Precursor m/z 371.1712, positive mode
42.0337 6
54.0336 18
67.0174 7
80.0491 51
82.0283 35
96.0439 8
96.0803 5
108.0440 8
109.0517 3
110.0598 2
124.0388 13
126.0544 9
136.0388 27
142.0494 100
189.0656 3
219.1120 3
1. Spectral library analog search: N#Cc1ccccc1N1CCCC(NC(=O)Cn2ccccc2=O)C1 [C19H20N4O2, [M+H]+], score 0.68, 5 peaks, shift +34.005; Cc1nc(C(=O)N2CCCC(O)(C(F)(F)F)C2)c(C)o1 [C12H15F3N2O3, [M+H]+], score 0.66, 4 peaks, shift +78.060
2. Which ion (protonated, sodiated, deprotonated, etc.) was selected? [M+H]+
3. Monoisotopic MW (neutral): 370.1641
4. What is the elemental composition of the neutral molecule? C19H22N4O4
5. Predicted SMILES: N1(C(=O)c2ccn(C)c(=O)c2)CCC2(C1)CN(C(=O)c1nc(C)oc1C)C2
6. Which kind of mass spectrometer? Orbitrap ID-X
7. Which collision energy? NCE 60
